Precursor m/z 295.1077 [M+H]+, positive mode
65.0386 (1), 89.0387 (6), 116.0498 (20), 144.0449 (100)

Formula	C17H14N2O3
Fragments	144.0449 C9H6NO+, 116.0498 C8H6N+, 89.0387 C7H5+
Class	Benzenoids / Benzene and substituted derivatives
Smiles	COC(=O)c1ccccc1NC(=O)c1c[nH]c2ccccc12
Name	Cephalandole B
Instrument	Orbitrap ID-X
Collision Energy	60% (normalized)
